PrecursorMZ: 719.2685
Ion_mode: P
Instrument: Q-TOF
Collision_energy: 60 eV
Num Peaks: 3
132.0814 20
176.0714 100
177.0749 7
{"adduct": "[2M+H]+", "formula": "C18H21N3O3S", "precursor_ion": "C36H43N6O6S2+", "smiles": "CC(C)Cc1nc(C(=O)NCc2ccc(N3CCOC3=O)cc2)cs1"}
